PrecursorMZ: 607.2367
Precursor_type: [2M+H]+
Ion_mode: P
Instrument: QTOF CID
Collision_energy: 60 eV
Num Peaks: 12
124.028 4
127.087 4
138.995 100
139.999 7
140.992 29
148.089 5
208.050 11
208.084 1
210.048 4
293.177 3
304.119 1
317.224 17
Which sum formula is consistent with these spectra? C16H18ClN3O. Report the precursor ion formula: C32H37Cl2N6O2+. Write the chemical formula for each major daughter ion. 208.050 C12H6N3O+, 138.995 C7H4ClO+. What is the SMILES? Cc1n[nH]c(C)c1C1CCCN1C(=O)c1ccccc1Cl. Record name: 4-[1-(2-chlorobenzoyl)pyrrolidin-2-yl]-3,5-dimethyl-1H-pyrazole.
